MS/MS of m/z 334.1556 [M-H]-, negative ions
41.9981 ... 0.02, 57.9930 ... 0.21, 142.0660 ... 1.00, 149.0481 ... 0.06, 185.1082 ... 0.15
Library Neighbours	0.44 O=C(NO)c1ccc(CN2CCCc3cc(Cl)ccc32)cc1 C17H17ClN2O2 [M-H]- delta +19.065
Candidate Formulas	C12H22F5N3O2 (-1.0 ppm), C20H21N3O2 (-1.5 ppm), C14H26ClF4NO (-3.1 ppm), C13H18FN9O (+3.1 ppm); 18 CHNOPSFCl formulas within 5 ppm
Formula	C20H21N3O2
Diagnostic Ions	41.9981 = cyanate
Class	Organoheterocyclic compounds > Indoles and derivatives > N-alkylindoles
Groups	amide; tertiary amine; benzene ring; indole
Name	Tubastatin A
Smiles	CN1CCc2c(c3ccccc3n2Cc2ccc(C(=O)NO)cc2)C1
Instrument	Orbitrap ID-X
Collision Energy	60% (normalized)
